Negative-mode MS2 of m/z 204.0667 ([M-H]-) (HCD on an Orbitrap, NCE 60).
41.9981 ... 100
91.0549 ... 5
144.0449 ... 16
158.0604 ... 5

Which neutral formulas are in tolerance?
C11H11NO3 (+0.4 ppm), C9H13F2NS (+1.5 ppm), C6H12ClN5O (+4.6 ppm)
Write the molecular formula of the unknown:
C11H11NO3
For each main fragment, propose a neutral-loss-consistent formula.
158.0604 C10H8NO-, 144.0449 C9H6NO-, 41.9981 CNO-
Neutral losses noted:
CH2O2 (formic acid (or H2O + CO)) to 158.0604
Functional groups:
carboxylic acid; lactam; benzene ring
Predicted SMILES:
CC(C(=O)O)N1Cc2ccccc2C1=O
